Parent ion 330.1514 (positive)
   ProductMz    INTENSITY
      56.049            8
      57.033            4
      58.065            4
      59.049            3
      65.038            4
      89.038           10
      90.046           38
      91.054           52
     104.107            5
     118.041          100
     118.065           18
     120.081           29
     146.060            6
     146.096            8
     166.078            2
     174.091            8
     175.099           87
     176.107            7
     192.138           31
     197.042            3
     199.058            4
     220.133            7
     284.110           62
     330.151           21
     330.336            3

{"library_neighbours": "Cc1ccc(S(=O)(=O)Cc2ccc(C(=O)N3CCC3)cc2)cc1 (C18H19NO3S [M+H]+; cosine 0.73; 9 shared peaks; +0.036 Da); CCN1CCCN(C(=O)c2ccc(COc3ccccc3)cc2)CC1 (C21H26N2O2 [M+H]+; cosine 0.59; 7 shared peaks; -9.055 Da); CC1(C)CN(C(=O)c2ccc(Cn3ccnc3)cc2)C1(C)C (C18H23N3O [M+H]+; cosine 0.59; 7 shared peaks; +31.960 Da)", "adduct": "[M+H]+", "formula": "C19H23NO2S", "fragments": "284.110 C17H18NOS+, 192.138 C12H18NO+, 175.099 C11H13NO+, 120.081 C8H10N+, 118.065 C8H8N+, 118.041 C8H6O+, 91.054 C7H7+, 90.046 C7H6+", "groups": "amide; thioether; benzene ring", "smiles": "CCOCCCNC(=O)C(Sc1ccccc1)c1ccccc1", "instrument": "Orbitrap ID-X, MSn scans merged into one pseudo-MS2", "collision_energy": "stepped or merged NCE 15/20/40/60"}
